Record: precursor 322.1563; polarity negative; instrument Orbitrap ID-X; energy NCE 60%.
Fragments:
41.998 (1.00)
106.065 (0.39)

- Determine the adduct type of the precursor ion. [M-H]-
- If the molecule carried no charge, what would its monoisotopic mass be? 323.1634
- What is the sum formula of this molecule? C19H21N3O2
- Write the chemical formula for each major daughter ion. 41.998 CNO-
- Telltale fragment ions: 41.998 = cyanate
- How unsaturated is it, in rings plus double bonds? 11
- Elucidated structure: Cc1ccccc1NC(=O)NCC(O)c1ccc2c(ccn2C)c1
